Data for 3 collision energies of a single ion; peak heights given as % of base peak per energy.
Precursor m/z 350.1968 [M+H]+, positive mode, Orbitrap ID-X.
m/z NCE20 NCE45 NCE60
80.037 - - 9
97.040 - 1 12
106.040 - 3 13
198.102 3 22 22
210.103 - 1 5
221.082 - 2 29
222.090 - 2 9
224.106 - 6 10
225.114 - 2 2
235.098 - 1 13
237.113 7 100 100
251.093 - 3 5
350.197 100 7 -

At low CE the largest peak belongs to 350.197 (C20H24N5O+); by high CE, 237.113 (C14H13N4+) is largest.
FRAGMENTS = 237.113 C14H13N4+, 235.098 C14H11N4+, 221.082 C13H9N4+, 97.040 C4H5N2O+
FORMULA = C20H23N5O
SMILES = Cc1ccc(-c2nc3cnccn3c2NCCC(=O)NCC2CC2)cc1
NAME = N-(CYCLOPROPYLMETHYL)-3-{[2-(4-METHYLPHENYL)IMIDAZO[1,2-A]PYRAZIN-3-YL]AMINO}PROPANAMIDE
